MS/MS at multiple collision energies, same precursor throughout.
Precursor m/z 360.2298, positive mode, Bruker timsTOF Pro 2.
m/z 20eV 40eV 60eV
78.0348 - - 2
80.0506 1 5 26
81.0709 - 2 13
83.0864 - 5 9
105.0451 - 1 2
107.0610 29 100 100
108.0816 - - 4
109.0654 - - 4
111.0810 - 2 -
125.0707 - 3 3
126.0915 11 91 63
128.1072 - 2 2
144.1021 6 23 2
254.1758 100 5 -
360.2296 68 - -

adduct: [M+H]+
fragments: 126.0915 C7H12NO+; 107.0610 C6H7N2+; 81.0709 C6H9+; 80.0506 C5H6N+
formula: C20H29N3O3
smiles: O=C(CC1CCCC1)NC1CCC(C(=O)Nc2cnccc2CO)CC1
